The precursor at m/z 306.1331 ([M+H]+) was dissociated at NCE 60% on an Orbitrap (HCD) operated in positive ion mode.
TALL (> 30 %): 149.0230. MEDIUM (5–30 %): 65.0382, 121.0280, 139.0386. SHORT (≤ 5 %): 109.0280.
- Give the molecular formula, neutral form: C16H19NO5
- Structural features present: ester, amide, benzene ring, piperidine
- Proposed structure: CCOC(=O)C1CCN(C(=O)c2ccc3c(c2)OCO3)CC1
